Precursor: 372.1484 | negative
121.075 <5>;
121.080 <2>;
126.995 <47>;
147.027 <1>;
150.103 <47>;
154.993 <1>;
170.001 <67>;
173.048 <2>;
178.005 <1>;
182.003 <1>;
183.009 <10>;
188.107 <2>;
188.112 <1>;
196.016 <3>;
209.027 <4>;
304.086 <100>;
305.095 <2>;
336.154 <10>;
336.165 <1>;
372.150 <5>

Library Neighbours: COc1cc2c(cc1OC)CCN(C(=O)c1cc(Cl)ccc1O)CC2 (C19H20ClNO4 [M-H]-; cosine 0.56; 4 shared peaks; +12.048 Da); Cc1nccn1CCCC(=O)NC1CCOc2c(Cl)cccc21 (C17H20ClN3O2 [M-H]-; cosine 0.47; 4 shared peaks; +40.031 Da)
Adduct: [M-H]-
Formula: C20H24ClN3O2
Fragments: 304.086 C15H15ClN3O2-; 170.001 C7H5ClNO2-; 150.103 C8H12N3-
Smiles: O=C(c1cc(Cl)ccc1OC1CCCC1)N1CCCC(c2ccn[nH]2)C1
Instrument: Bruker timsTOF Pro 2
Collision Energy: 40 eV
Ccs: 189.8
